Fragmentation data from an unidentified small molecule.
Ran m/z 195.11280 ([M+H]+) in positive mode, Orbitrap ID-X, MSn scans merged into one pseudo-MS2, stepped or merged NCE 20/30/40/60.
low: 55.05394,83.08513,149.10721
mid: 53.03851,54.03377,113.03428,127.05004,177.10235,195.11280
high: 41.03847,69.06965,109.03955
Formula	C10H14N2O2
Smiles	C1CC1C(C)n1nc(C(=O)O)cc1C
